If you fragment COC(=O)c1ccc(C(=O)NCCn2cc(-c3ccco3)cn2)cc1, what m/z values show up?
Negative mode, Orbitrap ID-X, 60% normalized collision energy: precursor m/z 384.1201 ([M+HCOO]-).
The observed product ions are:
strong (>30%): 133.0400
medium (5-30%): 44.9977 [CHO2-] 95.0496 [C6H7O-]
weak (<5%): 132.0321
